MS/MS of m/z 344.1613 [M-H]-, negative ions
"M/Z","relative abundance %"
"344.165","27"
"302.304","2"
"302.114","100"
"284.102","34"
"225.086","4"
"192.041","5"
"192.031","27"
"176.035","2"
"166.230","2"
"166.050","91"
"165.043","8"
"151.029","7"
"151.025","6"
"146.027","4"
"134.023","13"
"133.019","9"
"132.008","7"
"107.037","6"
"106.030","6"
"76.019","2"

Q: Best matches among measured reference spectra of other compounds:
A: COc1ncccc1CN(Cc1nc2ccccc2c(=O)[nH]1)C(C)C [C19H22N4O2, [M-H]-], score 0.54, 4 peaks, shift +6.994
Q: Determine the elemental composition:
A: C18H23N3O4
Q: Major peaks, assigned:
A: 302.114 C15H16N3O4-, 192.031 C9H6NO4-, 166.050 C8H8NO3-, 165.043 C8H7NO3-, 106.030 C6H4NO-
Q: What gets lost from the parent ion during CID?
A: C3H6 (propene) to 302.114
Q: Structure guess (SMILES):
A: COC(=O)c1cccc(NC(=O)CCc2cnn(C)c2)c1OC(C)C
Q: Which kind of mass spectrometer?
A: Bruker timsTOF Pro 2
Q: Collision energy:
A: stepped 20/40/60 eV
Q: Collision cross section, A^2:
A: 184.6
